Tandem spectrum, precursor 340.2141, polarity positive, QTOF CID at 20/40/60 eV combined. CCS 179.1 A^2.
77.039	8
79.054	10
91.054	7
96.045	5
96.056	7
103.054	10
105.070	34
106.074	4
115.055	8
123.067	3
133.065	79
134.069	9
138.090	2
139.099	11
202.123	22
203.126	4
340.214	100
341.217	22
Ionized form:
[M+H]+
Based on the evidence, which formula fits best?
C19H25N5O
What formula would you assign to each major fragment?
202.123 C13H16NO+, 139.099 C6H11N4+, 133.065 C9H9O+, 115.055 C9H7+, 105.070 C8H9+, 103.054 C8H7+, 79.054 C6H7+, 77.039 C6H5+
Note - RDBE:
10
Tentative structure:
N1(C(=O)c2ccccc2CC)CCC(N(C)Cc2nccc(N)n2)C1
Name:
2-({[1-(2-ethylbenzoyl)pyrrolidin-3-yl](methyl)amino}methyl)pyrimidin-4-amine
